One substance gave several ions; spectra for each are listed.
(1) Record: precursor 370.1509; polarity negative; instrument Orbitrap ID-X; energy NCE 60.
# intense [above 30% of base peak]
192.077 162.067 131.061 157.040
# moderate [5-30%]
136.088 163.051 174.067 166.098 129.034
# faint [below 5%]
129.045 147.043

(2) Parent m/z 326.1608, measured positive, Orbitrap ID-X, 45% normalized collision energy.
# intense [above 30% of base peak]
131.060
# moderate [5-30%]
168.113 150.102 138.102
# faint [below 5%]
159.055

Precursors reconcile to 325.1527 from 370.1509 as [M+HCOO]-, 325.1535 from 326.1608 as [M+H]+.
Top-ranked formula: C17H19N5O2
Give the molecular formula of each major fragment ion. from the [M+HCOO]- precursor, 192.077 C9H10N3O2-, 162.067 C8H8N3O-, 157.040 C9H5N2O-, 136.088 C7H10N3-, 131.061 C8H7N2-
Write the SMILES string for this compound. [nH]1nc(NC(=O)Cc2ccc3cn[nH]c3c2)cc1C1CCOCC1
